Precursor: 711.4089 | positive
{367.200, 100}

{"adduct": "[2M+Na]+", "formula": "C20H28N2O3", "rdbe": "8", "instrument": "Bruker timsTOF Pro 2", "collision_energy": "20 eV", "ccs": "270.9"}
